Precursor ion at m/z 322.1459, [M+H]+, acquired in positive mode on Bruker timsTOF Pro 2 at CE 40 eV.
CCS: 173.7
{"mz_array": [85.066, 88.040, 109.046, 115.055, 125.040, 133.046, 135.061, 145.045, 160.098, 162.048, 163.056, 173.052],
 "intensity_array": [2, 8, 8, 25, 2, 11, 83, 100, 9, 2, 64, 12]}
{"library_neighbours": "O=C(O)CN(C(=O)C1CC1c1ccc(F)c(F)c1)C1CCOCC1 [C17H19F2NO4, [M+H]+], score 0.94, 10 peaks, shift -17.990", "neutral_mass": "321.1376", "candidate_formulas": "C11H24N5O2PS (-0.7 ppm), C17H20FNO4 (+3.1 ppm), C15H25F2NS2 (-3.2 ppm), C13H25ClN3O2P (+4.1 ppm); 35 CHNOPSFCl formulas within 10 ppm", "formula": "C17H20FNO4", "rdbe": "8", "smiles": "O=C(O)CN(C(=O)C1CC1c1cccc(F)c1)C1CCOCC1"}
